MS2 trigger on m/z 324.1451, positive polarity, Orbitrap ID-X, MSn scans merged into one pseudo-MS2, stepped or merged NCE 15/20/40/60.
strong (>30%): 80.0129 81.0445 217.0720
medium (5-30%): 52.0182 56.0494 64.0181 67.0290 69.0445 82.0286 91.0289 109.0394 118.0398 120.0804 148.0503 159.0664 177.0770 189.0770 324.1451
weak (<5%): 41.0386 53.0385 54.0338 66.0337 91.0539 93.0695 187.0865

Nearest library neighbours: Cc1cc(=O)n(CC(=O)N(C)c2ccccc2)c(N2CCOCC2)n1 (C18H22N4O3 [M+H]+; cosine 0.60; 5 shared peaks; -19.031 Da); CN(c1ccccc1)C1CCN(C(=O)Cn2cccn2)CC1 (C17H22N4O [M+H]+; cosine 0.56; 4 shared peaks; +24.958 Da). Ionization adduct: [M+H]+. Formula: C17H17N5O2. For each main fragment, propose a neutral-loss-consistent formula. 217.0720 C10H9N4O2+, 189.0770 C9H9N4O+, 159.0664 C8H7N4+, 148.0503 C7H6N3O+, 120.0804 C8H10N+, 118.0398 C6H4N3+, 81.0445 C4H5N2+, 69.0445 C3H5N2+. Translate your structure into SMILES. Cc1cccc(NC(=O)COc2cc(-n3cccn3)nc(C)n2)c1.
